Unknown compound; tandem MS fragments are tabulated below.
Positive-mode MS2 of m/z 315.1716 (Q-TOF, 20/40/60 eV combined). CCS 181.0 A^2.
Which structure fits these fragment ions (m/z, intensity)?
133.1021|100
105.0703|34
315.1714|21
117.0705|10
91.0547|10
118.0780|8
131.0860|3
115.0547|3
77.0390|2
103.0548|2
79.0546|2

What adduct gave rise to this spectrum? [M+H]+
What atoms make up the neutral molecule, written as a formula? C18H22N2O3
Structure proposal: CC(C)c1ccc(CNC(=O)c2ncoc2C2CCCO2)cc1
